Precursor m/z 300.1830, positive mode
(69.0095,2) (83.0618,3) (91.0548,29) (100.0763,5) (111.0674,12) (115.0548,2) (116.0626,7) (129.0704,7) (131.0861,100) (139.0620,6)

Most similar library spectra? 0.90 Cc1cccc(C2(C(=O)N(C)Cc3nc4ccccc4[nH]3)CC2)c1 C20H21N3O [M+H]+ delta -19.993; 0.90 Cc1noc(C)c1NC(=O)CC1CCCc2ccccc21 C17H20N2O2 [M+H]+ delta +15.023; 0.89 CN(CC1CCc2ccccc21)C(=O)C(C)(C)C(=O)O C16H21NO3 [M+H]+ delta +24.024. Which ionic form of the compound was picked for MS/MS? [M+H]+. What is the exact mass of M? 299.1746. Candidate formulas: C13H22FN5O2 (-0.1 ppm), C16H21N5O (+3.7 ppm), C15H25NO5 (+8.2 ppm), C13H27F2NO2S (+8.9 ppm); 15 CHNOPSFCl formulas within 10 ppm. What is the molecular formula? C16H21N5O. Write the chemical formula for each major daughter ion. 139.0620 C5H7N4O+, 131.0861 C10H11+, 129.0704 C10H9+, 116.0626 C9H8+, 111.0674 C4H7N4+, 100.0763 C5H10NO+, 91.0548 C7H7+. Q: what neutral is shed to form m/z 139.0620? C11H15N. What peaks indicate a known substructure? 91.0548 = benzyl/tropylium. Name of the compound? N-methyl-N-(1,2,3,4-tetrahydronaphthalen-2-yl)-4-(1H-1,2,3,4-tetrazol-5-yl)butanamide. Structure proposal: CN(C(=O)CCCc1nnn[nH]1)C1CCc2ccccc2C1. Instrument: Bruker timsTOF Pro 2. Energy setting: 40 eV.
